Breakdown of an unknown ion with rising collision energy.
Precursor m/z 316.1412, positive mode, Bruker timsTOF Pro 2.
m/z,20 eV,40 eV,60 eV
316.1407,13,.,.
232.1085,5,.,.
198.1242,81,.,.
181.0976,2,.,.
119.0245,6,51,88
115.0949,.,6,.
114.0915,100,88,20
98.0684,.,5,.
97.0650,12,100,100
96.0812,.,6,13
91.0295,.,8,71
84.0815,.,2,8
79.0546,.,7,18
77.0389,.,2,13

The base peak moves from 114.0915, C6H12NO+, at the lowest energy to 97.0650, C6H9O+, at the highest.
Question: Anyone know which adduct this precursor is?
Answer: [M+H]+
Question: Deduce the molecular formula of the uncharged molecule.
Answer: C15H17N5O3
Question: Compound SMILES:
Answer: Cc1noc(C(NC(=O)c2ccc(C#N)[nH]2)C2CCOCC2)n1
